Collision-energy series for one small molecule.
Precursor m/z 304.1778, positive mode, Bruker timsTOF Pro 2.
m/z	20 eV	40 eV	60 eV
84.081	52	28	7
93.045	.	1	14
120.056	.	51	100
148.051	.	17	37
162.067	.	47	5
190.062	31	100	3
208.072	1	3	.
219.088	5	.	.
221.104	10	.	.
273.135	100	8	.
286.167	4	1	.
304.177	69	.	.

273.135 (C14H17N4O2+) is most intense at low collision energy but is overtaken by 120.056 (C6H6N3+) at high collision energy.
Question: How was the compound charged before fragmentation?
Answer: [M+H]+
Question: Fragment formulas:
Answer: 273.135 C14H17N4O2+; 190.062 C9H8N3O2+; 162.067 C8H8N3O+; 148.051 C7H6N3O+; 120.056 C6H6N3+; 93.045 C5H5N2+; 84.081 C5H10N+
Question: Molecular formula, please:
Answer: C15H21N5O2
Question: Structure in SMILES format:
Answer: CNC1CCCN(C(=O)c2nc(-c3cnn(C)c3)oc2C)C1
